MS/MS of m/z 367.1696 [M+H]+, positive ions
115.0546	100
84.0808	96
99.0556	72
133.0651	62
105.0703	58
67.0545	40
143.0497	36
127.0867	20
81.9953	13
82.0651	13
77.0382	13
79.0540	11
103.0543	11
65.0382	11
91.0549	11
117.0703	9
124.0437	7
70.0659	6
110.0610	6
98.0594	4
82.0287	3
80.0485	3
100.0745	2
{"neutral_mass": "366.1613", "formula": "C18H26N2O4S", "diagnostic_ions": "84.0808 = tetrahydropyridinium (piperidine type); 77.0382 = phenyl", "smiles": "CCCS(=O)(=O)NC1CCN(C(=O)C2(O)Cc3ccccc3C2)CC1", "instrument": "Bruker timsTOF Pro 2", "collision_energy": "60 eV", "ccs": "189.6"}
